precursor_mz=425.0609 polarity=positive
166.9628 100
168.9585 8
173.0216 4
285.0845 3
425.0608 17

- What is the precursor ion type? [M+H]+
- What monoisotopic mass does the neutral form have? 424.0527
- Which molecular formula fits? C19H15F3N2O2S2
- rdbe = 12
- SMILES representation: O=C(c1cc2sccc2s1)N1CCN(C(=O)c2ccccc2C(F)(F)F)CC1
- Instrument: Bruker timsTOF Pro 2
- Energy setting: 20 eV
- Collision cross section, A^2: 194.2
